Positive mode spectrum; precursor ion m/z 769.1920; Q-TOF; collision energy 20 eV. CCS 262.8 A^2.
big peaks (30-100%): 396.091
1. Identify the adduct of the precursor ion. [2M+Na]+
2. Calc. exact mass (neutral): 373.1009
3. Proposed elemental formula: C17H16FN5O2S
4. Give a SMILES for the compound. CC(C(=O)Nc1ccccc1F)S(=O)Cc1nnnn1-c1ccccc1
